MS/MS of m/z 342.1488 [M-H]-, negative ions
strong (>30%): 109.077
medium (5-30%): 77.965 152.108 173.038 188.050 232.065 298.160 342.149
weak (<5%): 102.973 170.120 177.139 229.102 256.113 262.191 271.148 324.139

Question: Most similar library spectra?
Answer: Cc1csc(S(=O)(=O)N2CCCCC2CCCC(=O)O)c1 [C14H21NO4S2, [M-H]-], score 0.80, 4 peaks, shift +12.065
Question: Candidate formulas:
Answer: C15H25N3O4S (-1.5 ppm), C23H21NO2 (-3.4 ppm), C20H22FNO3 (-6.7 ppm); 49 CHNOPSFCl formulas within 10 ppm
Question: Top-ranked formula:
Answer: C15H25N3O4S
Question: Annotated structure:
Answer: CC(C)n1cc(S(=O)(=O)N2CCCCC2CCCC(=O)O)cn1
Question: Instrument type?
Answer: Bruker timsTOF Pro 2
Question: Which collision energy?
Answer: 40 eV
Question: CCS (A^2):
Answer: 187.3
